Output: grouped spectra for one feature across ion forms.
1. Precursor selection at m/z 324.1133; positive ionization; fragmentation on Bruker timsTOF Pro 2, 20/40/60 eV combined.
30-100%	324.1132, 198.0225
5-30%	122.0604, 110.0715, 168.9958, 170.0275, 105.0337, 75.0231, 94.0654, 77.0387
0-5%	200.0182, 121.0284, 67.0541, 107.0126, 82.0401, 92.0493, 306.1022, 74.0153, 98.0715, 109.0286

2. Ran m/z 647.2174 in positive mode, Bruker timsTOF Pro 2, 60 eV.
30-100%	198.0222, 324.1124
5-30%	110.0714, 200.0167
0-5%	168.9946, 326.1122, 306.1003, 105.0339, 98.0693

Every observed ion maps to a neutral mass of 323.1060 from 324.1133 as [M+H]+, 323.1051 from 647.2174 as [2M+H]+.
FORMULA: C13H17N5O3S
FRAGMENTS: from the [2M+H]+ precursor, 324.1124 C13H18N5O3S+; 198.0222 C8H8NO3S+; 168.9946 C7H5O3S+; 110.0714 C5H8N3+
NAME: N-[(4-ethyl-4H-1,2,4-triazol-3-yl)methyl]-3-(methylsulfamoyl)benzamide
SMILES: CCn1cnnc1CNC(=O)c1cccc(S(=O)(=O)NC)c1
